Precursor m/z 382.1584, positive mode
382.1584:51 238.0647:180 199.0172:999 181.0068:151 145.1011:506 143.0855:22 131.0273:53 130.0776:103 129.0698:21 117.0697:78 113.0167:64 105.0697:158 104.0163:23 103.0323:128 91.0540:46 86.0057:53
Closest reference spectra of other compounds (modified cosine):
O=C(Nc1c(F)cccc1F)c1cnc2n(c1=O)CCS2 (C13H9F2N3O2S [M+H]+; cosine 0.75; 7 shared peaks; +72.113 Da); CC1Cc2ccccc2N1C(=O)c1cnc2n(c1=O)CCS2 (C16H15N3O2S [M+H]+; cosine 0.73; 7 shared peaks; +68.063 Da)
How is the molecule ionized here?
[M+H]+
State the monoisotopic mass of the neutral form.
381.1511
Formula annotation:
C21H23N3O2S
Composition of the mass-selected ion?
C21H24N3O2S+
Peak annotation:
238.0647 C10H12N3O2S+; 181.0068 C7H5N2O2S+; 145.1011 C11H13+; 130.0776 C10H10+; 117.0697 C9H9+; 113.0167 C4H5N2S+; 105.0697 C8H9+; 91.0540 C7H7+
Annotation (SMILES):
Cc1ccccc1C1CC(N(C(=O)c2cnc3n(c2=O)CCS3)C2CC2)C1
MS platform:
Orbitrap ID-X
Collision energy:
NCE 20/30/60 merged
